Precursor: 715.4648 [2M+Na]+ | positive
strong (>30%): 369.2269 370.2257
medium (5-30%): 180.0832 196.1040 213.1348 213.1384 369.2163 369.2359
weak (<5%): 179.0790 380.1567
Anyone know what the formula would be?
C19H30N4O2
Structure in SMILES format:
CCN(CC)C(=O)CNC(=O)NC1CCN(C(C)c2ccccc2)C1
Instrument:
Bruker timsTOF Pro 2
Which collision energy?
40 eV
